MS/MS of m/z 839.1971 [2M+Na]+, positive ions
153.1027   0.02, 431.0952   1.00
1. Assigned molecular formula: C18H15F3N4O4
2. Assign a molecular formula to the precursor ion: C36H30F6N8NaO8+
3. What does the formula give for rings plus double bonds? 12
4. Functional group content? ester; amide; benzene ring; pyrazole; trifluoromethyl
5. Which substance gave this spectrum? ethyl 1-(4-{[(1,2-oxazol-3-yl)methyl]carbamoyl}phenyl)-5-(trifluoromethyl)-1H-pyrazole-4-carboxylate
6. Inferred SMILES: O(CC)C(=O)c1cnn(-c2ccc(C(=O)NCc3ccon3)cc2)c1C(F)(F)F
7. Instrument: Bruker timsTOF Pro 2
8. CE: 40 eV
9. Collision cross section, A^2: 277.6
